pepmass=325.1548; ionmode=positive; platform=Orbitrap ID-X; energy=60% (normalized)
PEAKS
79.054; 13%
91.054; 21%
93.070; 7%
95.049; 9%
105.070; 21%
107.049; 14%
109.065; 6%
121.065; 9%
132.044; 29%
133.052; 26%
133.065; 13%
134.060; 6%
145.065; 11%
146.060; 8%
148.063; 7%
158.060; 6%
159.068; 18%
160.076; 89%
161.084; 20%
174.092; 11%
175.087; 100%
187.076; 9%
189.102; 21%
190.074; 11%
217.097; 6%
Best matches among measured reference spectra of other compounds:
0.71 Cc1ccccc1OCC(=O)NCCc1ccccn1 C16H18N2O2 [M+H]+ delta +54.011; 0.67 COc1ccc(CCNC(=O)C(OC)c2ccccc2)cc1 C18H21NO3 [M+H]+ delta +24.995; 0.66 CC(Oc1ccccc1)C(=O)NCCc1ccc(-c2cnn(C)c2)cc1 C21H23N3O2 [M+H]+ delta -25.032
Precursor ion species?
[M+H]+
So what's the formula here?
C19H20N2O3
Annotate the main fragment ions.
175.087 C10H11N2O+, 160.076 C10H10NO+, 133.052 C8H7NO+, 132.044 C8H6NO+, 105.070 C8H9+
Predicted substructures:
amide; benzene ring
Resolved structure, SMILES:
c1(C)cccc2c1OCCC2=NNC(=O)COc1ccc(C)cc1
